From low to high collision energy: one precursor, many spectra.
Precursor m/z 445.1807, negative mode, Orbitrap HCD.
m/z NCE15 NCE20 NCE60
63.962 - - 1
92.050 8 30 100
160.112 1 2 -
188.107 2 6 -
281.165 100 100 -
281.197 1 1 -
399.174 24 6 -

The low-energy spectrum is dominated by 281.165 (C18H21N2O-), the high-energy spectrum by 92.050 (C6H6N-).
- Adduct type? [M+HCOO]-
- Annotate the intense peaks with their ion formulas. 399.174 C22H27N2O3S-, 281.165 C18H21N2O-, 92.050 C6H6N-
- Write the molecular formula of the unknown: C22H28N2O3S
- Tentative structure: CC(C)(C)c1ccc(CN(C(=O)Nc2ccccc2)C2CCS(=O)(=O)C2)cc1
- Exam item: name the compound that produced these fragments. 1-(4-tert-butylbenzyl)-1-(1,1-dioxidotetrahydrothiophen-3-yl)-3-phenylurea
